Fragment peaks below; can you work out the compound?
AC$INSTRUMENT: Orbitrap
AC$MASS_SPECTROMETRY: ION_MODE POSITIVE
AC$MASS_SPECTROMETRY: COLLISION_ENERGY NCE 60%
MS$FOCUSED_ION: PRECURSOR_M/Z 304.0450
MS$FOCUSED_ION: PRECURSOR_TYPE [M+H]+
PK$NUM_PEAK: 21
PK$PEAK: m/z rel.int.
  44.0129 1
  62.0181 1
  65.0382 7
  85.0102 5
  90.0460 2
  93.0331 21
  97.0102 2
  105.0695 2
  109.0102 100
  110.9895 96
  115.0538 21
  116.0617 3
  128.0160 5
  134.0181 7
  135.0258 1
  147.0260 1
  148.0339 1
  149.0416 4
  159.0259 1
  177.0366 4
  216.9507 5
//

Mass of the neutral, [M+H]+ basis: 304.0450 - 1.0073 = 303.0377 Da
Q: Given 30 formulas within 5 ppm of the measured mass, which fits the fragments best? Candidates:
C12H11F2NO4S +0.1 ppm, 98%
C7H12ClF2N5O2S +2.9 ppm, 99%
C15H13NO2S2 -3.5 ppm, 98%
Rather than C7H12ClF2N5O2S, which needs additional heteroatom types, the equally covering C15H13NO2S2 is selected (-3.5 ppm, RDBE 10).
How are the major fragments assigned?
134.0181 C8H6S+, loss of C7H8NO2S
128.0160 C5H6NOS+, loss of C10H8OS
110.9895 C5H3OS+, loss of C10H11NOS
109.0102 C6H5S+, loss of C9H9NO2S
93.0331 C6H5O+, loss of C9H9NOS2
85.0102 C4H5S+, loss of C11H9NO2S
65.0382 C5H5+, loss of C10H9NO2S2
Substructure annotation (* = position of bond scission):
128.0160 *NC(=O)c1cccs1
110.9895 *C(=O)c1cccs1
109.0102 *CC(*)c1ccsc1
93.0331 *CC(*)c1ccco1
Top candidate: N-[2-(furan-2-yl)-2-(thiophen-3-yl)ethyl]thiophene-2-carboxamide, C15H13NO2S2, SMILES O=C(NCC(c1ccsc1)c1ccco1)c1cccs1
